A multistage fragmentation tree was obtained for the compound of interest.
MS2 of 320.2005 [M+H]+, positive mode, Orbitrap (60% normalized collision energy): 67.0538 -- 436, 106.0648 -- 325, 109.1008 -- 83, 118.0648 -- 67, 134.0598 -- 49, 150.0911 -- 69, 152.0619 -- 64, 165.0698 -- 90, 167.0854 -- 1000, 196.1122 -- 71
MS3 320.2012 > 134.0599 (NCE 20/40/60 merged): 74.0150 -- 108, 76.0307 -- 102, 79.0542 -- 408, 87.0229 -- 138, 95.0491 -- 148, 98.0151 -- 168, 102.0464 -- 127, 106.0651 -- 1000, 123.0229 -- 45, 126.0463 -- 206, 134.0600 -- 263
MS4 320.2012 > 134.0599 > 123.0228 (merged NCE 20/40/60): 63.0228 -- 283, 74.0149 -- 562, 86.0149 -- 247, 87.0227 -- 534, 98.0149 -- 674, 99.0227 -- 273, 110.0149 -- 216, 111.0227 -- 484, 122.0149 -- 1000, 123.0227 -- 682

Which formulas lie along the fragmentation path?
C22H26NO+ -(C14H18)-> C8H8NO+
Molecular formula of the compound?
C22H25NO
Structure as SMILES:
c1ccccc1C(C(=O)NCCC1=CCCCC1)c1ccccc1
